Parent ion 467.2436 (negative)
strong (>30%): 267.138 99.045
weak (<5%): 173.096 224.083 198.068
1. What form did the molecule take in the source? [M-H]-
2. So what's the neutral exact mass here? 468.2512
3. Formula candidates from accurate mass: C20H37F5O6 (-0.3 ppm), C28H36O6 (-0.7 ppm), C23H37ClN4O4 (+1.2 ppm), C23H36F4O5 (+2.1 ppm), C15H35F3N6O7 (-2.3 ppm); 69 CHNOPSFCl formulas within 5 ppm
4. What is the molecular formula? C28H36O6
5. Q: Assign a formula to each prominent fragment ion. 267.138 C18H19O2-; 173.096 C12H13O-; 99.045 C5H7O2-
6. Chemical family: Benzene and substituted derivatives / Diphenylmethanes
7. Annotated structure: CCC(C)(Oc1ccc(C2(c3ccc(OC(C)(CC)C(=O)O)cc3)CCCCC2)cc1)C(=O)O
8. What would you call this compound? clinofibrate
9. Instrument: Orbitrap ID-X
10. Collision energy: NCE 60%
